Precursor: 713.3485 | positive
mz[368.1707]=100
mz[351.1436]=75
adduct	[2M+Na]+
neutral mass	345.1801
formula	C17H23N5O3
fragments	351.1436 C17H20N4NaO3+
rdbe	9
instrument	Bruker timsTOF Pro 2
collision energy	60 eV
ccs	261.9
